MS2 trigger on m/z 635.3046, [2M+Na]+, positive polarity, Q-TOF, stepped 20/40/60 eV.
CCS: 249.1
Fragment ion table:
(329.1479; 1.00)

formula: C16H22N2O4
